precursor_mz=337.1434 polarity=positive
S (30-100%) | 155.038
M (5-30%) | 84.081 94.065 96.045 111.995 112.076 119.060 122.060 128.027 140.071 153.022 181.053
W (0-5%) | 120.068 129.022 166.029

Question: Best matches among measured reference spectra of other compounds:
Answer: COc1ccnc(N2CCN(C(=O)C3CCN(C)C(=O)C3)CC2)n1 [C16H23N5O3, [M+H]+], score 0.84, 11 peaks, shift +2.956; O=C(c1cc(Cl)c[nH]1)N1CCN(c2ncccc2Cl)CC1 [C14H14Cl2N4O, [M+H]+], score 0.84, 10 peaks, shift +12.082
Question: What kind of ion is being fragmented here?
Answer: [M+H]+
Question: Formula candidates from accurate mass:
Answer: C19H22F2OS (+0.5 ppm), C16H21ClN4O2 (+2.4 ppm), C19H25FS2 (-6.1 ppm), C10H21F4N4O2P (+6.8 ppm), C16H26F2OS2 (-9.5 ppm); 63 CHNOPSFCl formulas within 10 ppm
Question: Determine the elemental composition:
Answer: C16H21ClN4O2
Question: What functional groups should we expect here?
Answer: amide, lactam, pyridine, piperazine, aryl chloride
Question: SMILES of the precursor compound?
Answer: CN1CCC(C(=O)N2CCN(c3ccc(Cl)cn3)CC2)CC1=O
Question: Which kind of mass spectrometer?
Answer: Bruker timsTOF Pro 2
Question: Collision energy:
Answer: 60 eV
Question: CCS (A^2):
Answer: 170.9
